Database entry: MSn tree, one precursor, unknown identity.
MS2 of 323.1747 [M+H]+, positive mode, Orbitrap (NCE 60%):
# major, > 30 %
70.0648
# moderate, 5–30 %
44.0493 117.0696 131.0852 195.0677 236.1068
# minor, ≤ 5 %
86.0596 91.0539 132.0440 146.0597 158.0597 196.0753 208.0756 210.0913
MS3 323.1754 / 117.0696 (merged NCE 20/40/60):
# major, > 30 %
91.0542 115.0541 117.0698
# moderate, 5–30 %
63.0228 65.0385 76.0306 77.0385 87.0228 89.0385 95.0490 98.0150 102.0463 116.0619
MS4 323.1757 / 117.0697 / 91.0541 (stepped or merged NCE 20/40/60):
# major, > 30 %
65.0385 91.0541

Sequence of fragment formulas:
C20H23N2O2+, minus C11H14N2O2 gives C9H9+, minus C2H2 gives C7H7+
Q: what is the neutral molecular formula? C20H22N2O2. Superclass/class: Gelsemium alkaloids. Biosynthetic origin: Alkaloids; Tryptophan alkaloids. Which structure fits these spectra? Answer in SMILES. C=CC12CN(C)C3C4COC(CC41)C1(C(=O)Nc4ccccc41)C32. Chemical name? Gelsemine.
